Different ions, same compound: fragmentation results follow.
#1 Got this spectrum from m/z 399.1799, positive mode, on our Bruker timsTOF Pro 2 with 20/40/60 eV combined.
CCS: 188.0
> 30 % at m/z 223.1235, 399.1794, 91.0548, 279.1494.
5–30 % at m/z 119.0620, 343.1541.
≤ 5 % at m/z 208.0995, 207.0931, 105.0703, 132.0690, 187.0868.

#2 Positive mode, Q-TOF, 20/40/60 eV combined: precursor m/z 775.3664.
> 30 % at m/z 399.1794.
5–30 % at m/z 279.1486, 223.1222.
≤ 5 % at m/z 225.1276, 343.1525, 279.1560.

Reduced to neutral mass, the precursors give 376.1907 from 399.1799 as [M+Na]+, 376.1886 from 775.3664 as [2M+Na]+.
Give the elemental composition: C22H24N4O2. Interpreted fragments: from the [M+Na]+ precursor, 343.1541 C19H20N4NaO+; 279.1494 C18H19N2O+; 223.1235 C15H15N2+; 91.0548 C7H7+. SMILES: c1ccccc1CN1C(=O)C(C)CN(Cc2noc(CC)n2)c2ccccc21. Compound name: 1-benzyl-5-[(5-ethyl-1,2,4-oxadiazol-3-yl)methyl]-3-methyl-2,3,4,5-tetrahydro-1H-1,5-benzodiazepin-2-one.
